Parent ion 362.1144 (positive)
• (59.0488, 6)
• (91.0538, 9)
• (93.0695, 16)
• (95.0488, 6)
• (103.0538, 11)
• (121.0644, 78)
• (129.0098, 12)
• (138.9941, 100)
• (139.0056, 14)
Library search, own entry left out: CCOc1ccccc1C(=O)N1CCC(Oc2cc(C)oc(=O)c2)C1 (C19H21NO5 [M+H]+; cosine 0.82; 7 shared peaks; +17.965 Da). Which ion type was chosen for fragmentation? [M+H]+. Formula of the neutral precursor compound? C19H20ClNO4. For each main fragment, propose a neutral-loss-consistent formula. 138.9941 C7H4ClO+; 121.0644 C8H9O+; 103.0538 C8H7+; 93.0695 C7H9+; 91.0538 C7H7+. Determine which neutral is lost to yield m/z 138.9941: C12H17NO3. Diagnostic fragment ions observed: 91.0538 = benzyl/tropylium. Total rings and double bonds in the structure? 10. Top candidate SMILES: CC(C)(Oc1ccc(CCNC(=O)c2ccc(Cl)cc2)cc1)C(=O)O. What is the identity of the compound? bezafibrate. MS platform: Orbitrap ID-X. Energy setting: 60% (normalized).
